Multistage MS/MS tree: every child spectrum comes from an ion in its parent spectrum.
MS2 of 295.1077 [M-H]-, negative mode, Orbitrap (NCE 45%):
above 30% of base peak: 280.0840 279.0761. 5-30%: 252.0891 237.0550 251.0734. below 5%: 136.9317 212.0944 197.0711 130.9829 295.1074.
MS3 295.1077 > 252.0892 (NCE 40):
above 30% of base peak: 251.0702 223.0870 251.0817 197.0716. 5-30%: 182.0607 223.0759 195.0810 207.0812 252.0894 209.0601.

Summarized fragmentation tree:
C17H15N2O3- -(C2H3O)-> C15H12N2O2-
{"formula": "C17H16N2O3", "class": "Pyrazoles", "smiles": "COc1ccc(-c2c(-c3ccc(O)cc3O)n[nH]c2C)cc1"}
